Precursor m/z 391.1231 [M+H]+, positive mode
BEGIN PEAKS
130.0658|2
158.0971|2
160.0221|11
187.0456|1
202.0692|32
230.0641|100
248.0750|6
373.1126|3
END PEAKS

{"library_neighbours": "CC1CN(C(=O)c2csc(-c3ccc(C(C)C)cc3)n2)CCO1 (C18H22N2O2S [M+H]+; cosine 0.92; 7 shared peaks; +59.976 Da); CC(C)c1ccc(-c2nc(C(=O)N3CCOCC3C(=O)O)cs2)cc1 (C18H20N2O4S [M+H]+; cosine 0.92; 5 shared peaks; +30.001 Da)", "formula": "C21H18N4O2S", "neutral_losses": "H2O (water) to 373.1126", "smiles": "n1ncoc1-c1cccc(NC(=O)c2csc(-c3ccc(C(C)C)cc3)n2)c1", "instrument": "Bruker timsTOF Pro 2", "collision_energy": "40 eV", "ccs": "202.5"}
